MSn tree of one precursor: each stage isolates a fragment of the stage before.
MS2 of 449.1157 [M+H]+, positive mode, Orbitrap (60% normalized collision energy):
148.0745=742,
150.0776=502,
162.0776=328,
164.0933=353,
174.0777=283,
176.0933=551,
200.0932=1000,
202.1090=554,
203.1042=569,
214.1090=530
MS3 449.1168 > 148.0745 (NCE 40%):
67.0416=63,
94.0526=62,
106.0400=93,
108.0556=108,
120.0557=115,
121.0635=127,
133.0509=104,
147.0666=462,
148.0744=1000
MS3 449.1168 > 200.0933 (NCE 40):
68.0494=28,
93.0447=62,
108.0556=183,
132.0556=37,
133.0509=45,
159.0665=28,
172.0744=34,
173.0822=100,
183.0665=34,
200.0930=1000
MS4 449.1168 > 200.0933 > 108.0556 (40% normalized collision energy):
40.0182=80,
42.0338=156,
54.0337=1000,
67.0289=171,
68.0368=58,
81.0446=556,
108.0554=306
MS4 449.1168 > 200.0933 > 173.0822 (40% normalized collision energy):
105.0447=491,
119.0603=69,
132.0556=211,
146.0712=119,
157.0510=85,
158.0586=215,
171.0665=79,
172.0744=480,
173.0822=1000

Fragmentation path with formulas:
C19H22ClN6O3S+ -(C9H12ClNO3S)-> C10H10N5+ -(CHN)-> C9H9N4+
- Formula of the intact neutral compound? C19H21ClN6O3S
- Molecular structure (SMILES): COc1ccc(Cl)cc1S(=O)(=O)N1CC2CN(c3ncnc4c3ncn4C)CC2C1
- Compound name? 6-[5-(5-chloro-2-methoxybenzenesulfonyl)-octahydropyrrolo[3,4-c]pyrrol-2-yl]-9-methyl-9H-purine
